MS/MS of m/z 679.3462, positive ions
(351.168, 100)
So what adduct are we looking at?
[2M+Na]+
Which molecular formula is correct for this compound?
C19H24N2O3
Label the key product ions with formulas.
351.168 C19H24N2NaO3+
Instrument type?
Bruker timsTOF Pro 2
Which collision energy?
20 eV
CCS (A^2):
270.2
